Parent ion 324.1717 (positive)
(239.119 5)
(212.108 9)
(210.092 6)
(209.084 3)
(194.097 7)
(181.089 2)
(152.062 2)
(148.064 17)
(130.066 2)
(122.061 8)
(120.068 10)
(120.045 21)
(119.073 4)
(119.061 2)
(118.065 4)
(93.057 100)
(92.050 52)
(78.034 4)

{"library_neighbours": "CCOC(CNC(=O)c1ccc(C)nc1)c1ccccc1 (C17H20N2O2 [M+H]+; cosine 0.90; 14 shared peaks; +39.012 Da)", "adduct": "[M+H]+", "formula": "C19H21N3O2", "rdbe": "11", "smiles": "Cc1ccc(C(=O)NC(Cc2ccccc2)C(=O)NC2CC2)cn1", "instrument": "Bruker timsTOF Pro 2", "collision_energy": "60 eV"}
